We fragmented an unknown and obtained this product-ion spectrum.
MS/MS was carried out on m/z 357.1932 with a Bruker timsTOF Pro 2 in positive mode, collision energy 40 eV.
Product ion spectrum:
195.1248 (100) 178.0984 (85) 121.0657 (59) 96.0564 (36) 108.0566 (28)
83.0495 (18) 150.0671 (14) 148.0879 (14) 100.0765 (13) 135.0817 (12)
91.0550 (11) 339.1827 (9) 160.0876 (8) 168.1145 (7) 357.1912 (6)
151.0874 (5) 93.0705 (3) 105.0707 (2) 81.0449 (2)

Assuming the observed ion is [M+H]+, M is 357.1932 - 1.0073 = 356.1859 Da.
Even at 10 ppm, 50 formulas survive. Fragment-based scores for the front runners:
C16H25FN4O4 -0.2 ppm, 100%
C12H24N10OS +1.1 ppm, 100%
C19H24N4O3 +3.0 ppm, 100%
Parsimony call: C19H24N4O3 (+3.0 ppm, RDBE 10) beats C16H25FN4O4, which covers the fragments equally but needs more heteroatom kinds.
Top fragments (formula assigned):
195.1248 C9H15N4O+, loss of C10H10O2
178.0984 C9H12N3O+, loss of C10H13NO2
121.0657 C8H9O+, loss of C11H16N4O2
108.0566 C5H6N3+, loss of C14H19NO3
96.0564 C4H6N3+, loss of C15H19NO3
Cleavage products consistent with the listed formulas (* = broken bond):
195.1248 *NC1CCOCC1Nc1ccncn1
178.0984 *C1CCOCC1Nc1ccncn1
121.0657 *Cc1ccccc1OC
108.0566 *C(*)Nc1ccncn1
Correct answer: COc1ccccc1CCC(=O)NC1CCOCC1Nc1ccncn1 with formula C19H24N4O3
